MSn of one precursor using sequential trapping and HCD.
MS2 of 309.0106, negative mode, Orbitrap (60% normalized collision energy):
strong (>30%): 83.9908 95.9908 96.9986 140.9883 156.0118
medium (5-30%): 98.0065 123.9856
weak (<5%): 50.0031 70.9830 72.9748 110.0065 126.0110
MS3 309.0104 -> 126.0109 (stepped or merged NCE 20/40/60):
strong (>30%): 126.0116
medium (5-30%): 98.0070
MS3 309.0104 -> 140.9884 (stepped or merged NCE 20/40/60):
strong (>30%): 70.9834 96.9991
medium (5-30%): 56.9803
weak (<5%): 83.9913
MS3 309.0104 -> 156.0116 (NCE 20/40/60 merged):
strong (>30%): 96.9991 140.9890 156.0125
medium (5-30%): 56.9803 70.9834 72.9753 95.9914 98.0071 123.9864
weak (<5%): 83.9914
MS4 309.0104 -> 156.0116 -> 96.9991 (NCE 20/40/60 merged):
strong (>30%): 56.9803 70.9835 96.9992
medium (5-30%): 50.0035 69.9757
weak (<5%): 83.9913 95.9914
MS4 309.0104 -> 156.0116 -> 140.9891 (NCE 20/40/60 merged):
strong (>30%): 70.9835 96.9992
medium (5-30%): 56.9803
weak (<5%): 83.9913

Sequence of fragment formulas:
C13H10ClN2O3S- -(C7H5NO3S)-> C6H5ClN-
C13H10ClN2O3S- -(C7H4ClNO)-> C6H6NO2S- -(C2H3O2)-> C4H3NS-
C13H10ClN2O3S- -(C7H4ClNO)-> C6H6NO2S- -(CH3)-> C5H3NO2S-
Adduct	[M-H]-
Formula	C13H11ClN2O3S
Smiles	COC(=O)c1sccc1NC(=O)Nc1ccc(Cl)cc1
